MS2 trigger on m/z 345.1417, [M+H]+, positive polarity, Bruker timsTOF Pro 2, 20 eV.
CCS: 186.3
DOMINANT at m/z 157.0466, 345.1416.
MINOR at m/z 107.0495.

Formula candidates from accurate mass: C19H18F2N2O2 (+2.3 ppm), C16H22ClF5 (+4.1 ppm), C14H24F3O4P (-5.8 ppm), C10H24N4O7S (-6.2 ppm); 71 CHNOPSFCl formulas within 10 ppm
MolecularFormula: C19H18F2N2O2
Loss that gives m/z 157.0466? C11H12N2O
Ring/double-bond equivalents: 11
List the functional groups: urea, benzene ring, alkyne
Please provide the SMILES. CN(Cc1ccc(OC(F)F)cc1)C(=O)NCC#Cc1ccccc1
